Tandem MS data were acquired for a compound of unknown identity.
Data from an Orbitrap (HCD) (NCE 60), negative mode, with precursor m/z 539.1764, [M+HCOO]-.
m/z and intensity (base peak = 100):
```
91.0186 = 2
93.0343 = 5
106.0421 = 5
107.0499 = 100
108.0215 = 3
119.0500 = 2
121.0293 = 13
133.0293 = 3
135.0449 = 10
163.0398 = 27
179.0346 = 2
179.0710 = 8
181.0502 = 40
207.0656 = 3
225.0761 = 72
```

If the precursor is [M+HCOO]-, then M = 539.1764 - 44.9982 = 494.1782 Da.
Against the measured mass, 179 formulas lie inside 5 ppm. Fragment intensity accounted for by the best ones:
C14H27F5N10S2 0.0 ppm, 100%
C19H31ClN4O9 +0.5 ppm, 100%
C24H29F3N4S2 -0.8 ppm, 100%
C24H30O11 -1.2 ppm, 100%
Coverage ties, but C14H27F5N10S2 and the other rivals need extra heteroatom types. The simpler C24H30O11 is right (-1.2 ppm; RDBE 10).
Main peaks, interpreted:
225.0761 C11H13O5-, loss of C14H18O8
181.0502 C9H9O4-, loss of C16H22O9
163.0398 C9H7O3-, loss of C16H24O10
121.0293 C7H5O2-, loss of C18H26O11
107.0499 C7H7O-, loss of C18H24O12
So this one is challenge-204, C24H30O11, with SMILES CC(O)C(O)(Cc1ccc(O)cc1)C(=O)OCc1ccc(OC2OC(CO)C(O)C(O)C2O)cc1.
